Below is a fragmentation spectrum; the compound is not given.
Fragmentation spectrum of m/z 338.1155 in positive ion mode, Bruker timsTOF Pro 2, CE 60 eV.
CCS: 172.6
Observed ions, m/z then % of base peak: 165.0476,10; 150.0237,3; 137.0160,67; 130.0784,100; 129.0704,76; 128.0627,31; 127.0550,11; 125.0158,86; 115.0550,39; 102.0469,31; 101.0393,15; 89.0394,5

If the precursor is [M+H]+, then M = 338.1155 - 1.0073 = 337.1082 Da.
formula_candidates=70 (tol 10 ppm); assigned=C17H20ClNO4; error=+0.4 ppm; rdbe=8
Working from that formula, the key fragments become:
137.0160 C8H6Cl+, loss of C9H15NO4
130.0784 C10H10+, loss of C7H11ClNO4
129.0704 C10H9+, loss of C7H12ClNO4
128.0627 C10H8+, loss of C7H13ClNO4
125.0158 C7H6Cl+, loss of C10H15NO4; chlorobenzyl
115.0550 C9H7+, loss of C8H14ClNO4
102.0469 C8H6+, loss of C9H15ClNO4
Pieces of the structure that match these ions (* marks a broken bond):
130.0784 *c1cccc(C2(*)CCC2)c1
129.0704 *c1cccc(C2(*)CCC2)c1
128.0627 *c1cccc(C2(*)CCC2)c1
Our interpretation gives 2-{4-[1-(3-chlorophenyl)cyclobutanecarbonyl]morpholin-2-yl}acetic acid (C17H20ClNO4): O=C(O)CC1CN(C(=O)C2(c3cccc(Cl)c3)CCC2)CCO1
